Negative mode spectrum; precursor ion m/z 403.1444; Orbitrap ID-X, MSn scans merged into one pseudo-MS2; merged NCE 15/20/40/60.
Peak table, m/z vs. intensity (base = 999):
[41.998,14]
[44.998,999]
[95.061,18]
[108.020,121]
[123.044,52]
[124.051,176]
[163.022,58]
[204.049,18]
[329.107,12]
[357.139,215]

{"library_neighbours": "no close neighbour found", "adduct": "[M+HCOO]-", "formula": "C18H22N4O2S", "groups": "amide, thioether, benzene ring, pyrrolidine, pyrazole", "smiles": "CCSc1ccccc1C(=O)N1CCC(n2cc(NC(C)=O)cn2)C1"}
